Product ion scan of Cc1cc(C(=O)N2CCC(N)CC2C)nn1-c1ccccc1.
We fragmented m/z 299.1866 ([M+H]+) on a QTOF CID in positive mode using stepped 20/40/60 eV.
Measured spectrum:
98.097:332 (C6H12N+)|116.050:64|130.066:50|142.053:258 (C9H6N2+)|185.072:1000 (C11H9N2O+)|202.098:91 (C11H12N3O+)|282.162:49 (C17H20N3O+)|299.187:492 (C17H23N4O+)
